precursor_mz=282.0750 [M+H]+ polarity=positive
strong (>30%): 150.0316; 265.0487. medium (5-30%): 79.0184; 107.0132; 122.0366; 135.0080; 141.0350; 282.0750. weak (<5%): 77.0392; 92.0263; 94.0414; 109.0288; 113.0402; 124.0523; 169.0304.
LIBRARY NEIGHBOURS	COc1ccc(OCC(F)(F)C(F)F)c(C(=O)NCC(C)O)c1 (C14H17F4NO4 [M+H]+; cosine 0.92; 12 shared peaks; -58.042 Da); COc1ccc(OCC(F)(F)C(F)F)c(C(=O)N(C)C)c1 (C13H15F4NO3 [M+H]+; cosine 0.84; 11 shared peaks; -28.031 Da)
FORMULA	C11H11F4NO3
NEUTRAL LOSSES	H3N (ammonia) to 265.0487
SMILES	COc1ccc(OCC(F)(F)C(F)F)c(C(N)=O)c1
INSTRUMENT	Bruker timsTOF Pro 2
COLLISION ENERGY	stepped 20/40/60 eV
CCS	152.9
